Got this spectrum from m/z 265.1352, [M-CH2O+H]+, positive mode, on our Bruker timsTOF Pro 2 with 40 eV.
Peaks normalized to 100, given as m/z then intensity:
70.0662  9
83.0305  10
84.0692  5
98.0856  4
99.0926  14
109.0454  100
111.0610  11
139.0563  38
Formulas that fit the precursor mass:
C15H19FN2O3 (+1.8 ppm), C12H20F2N2O4 (-2.1 ppm), C11H18N8S (+3.3 ppm), C10H19F5N2O2 (+6.2 ppm); 25 CHNOPSFCl formulas within 10 ppm
Identify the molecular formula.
C15H19FN2O3
Identify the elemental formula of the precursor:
C14H18FN2O2+
Major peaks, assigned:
139.0563 C8H8FO+; 109.0454 C7H6F+; 99.0926 C5H11N2+
Is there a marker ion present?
109.0454 = fluorobenzyl
Equivalents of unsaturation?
7
Translate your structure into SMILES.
COc1cc(F)cc(CNC(=O)C2CC(C)CC(=O)N2)c1
Compound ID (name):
(2S,4S)-N-[(3-fluoro-5-methoxyphenyl)methyl]-4-methyl-6-oxopiperidine-2-carboxamide
